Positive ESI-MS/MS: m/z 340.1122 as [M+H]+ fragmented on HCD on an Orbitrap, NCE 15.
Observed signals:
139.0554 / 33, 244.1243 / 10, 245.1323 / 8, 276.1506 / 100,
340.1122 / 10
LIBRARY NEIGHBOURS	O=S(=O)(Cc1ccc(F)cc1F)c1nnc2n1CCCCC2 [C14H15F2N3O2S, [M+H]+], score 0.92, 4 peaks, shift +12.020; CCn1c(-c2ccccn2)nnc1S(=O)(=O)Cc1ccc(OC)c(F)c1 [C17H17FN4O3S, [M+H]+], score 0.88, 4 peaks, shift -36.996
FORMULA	C15H18FN3O3S
SMILES	COc1ccc(CS(=O)(=O)c2nnc3n2CCCCC3)cc1F
NAME	3-[(3-fluoro-4-methoxyphenyl)methanesulfonyl]-5H,6H,7H,8H,9H-[1,2,4]triazolo[4,3-a]azepine
